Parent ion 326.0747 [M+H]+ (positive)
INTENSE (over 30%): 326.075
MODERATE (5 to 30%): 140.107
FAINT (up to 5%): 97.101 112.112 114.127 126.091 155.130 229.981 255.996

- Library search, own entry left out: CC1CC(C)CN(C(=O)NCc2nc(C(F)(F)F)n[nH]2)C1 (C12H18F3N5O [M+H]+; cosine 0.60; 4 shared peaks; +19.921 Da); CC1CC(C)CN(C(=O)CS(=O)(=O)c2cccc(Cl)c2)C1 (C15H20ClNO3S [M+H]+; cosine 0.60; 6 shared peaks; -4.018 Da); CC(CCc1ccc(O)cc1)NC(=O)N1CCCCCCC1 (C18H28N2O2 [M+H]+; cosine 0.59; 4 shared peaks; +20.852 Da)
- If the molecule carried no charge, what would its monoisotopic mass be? 325.0677
- Which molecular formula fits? C15H20BrNO2
- Top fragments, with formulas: 255.996 C10H11BrNO2+, 155.130 C9H17NO+, 140.107 C8H14NO+
- Sum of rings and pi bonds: 6
- Suggested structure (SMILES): CC1CCCC(C)N1C(=O)COc1ccc(Br)cc1
- Which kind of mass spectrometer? Orbitrap ID-X
- Collision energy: NCE 20%
